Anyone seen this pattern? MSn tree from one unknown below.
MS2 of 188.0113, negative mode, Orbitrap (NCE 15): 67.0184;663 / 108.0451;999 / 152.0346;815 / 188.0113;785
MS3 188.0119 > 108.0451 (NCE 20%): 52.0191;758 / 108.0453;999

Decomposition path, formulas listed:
C7H7ClNO3- -(CHClO2)-> C6H6NO-
1. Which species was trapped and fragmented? [M-H]-
2. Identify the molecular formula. C7H8ClNO3
3. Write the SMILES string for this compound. Cc1noc(Cl)c1CCC(=O)O
4. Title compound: 3-(5-chloro-3-methyl-1,2-oxazol-4-yl)propanoic acid
